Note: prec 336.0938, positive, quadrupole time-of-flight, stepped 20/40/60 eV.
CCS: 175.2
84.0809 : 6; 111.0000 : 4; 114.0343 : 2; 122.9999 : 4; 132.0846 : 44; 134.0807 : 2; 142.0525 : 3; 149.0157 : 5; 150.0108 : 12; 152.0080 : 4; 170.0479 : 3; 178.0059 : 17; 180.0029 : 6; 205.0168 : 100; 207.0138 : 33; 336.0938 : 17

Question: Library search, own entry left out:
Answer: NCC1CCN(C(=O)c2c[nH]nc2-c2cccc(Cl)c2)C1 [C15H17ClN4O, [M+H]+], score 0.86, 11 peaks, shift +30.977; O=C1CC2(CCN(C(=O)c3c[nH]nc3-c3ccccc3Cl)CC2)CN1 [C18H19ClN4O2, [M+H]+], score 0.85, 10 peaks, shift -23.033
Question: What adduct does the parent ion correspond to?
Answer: [M+H]+
Question: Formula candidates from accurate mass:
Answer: C13H19ClFN3O2S (-1.6 ppm), C16H18ClN3OS (+1.8 ppm), C11H18N3O7P (-5.1 ppm), C17H16F2NO2P (-6.4 ppm); 80 CHNOPSFCl formulas within 10 ppm
Question: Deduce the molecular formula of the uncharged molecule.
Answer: C16H18ClN3OS
Question: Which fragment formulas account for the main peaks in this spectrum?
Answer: 205.0168 C10H6ClN2O+; 132.0846 C6H14NS+; 84.0809 C5H10N+
Question: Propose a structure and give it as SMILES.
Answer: c1ccc(Cl)c(-c2n[nH]cc2C(=O)N2CCC(CSC)C2)c1
